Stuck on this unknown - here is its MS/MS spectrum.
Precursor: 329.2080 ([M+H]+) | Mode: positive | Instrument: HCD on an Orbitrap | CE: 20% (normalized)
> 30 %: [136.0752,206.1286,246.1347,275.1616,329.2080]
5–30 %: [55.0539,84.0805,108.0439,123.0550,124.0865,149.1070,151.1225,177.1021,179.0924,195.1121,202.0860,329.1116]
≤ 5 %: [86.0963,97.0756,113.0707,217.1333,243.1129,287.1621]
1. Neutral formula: C17H24N6O
2. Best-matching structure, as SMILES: CCn1nccc1C(=O)N1CCCCC1c1nncn1CC1CC1
3. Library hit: 2-[4-(CYCLOPROPYLMETHYL)-4H-1,2,4-TRIAZOL-3-YL]-1-(1-ETHYL-1H-PYRAZOLE-5-CARBONYL)PIPERIDINE
